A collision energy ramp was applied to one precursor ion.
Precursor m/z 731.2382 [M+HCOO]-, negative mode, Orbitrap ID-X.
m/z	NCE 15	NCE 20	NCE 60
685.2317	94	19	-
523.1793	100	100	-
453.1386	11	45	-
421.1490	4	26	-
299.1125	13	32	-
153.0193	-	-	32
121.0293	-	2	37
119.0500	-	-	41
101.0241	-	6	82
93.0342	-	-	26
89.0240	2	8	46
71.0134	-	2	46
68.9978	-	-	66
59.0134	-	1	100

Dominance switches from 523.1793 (C25H31O12-) to 59.0134 (C2H3O2-) across the collision energy range.
{"fragments": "685.2317 C31H41O17-; 523.1793 C25H31O12-; 453.1386 C21H25O11-; 421.1490 C21H25O9-; 299.1125 C14H19O7-; 153.0193 C7H5O4-; 121.0293 C7H5O2-; 119.0500 C8H7O-", "formula": "C31H42O17", "smiles": "CC=C1C(OC2OC(CO)C(O)C(O)C2O)OC=C(C(=O)OC)C1CC(=O)OCC1OC(OCCc2ccc(O)cc2)C(O)C(O)C1O", "name": "Nuezhenide"}
